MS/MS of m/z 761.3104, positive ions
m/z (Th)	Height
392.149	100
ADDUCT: [2M+Na]+
FORMULA: C19H20FN5O2
FRAGMENTS: 392.149 C19H20FN5NaO2+
INSTRUMENT: Bruker timsTOF Pro 2
COLLISION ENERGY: 20 eV
CCS: 262.2
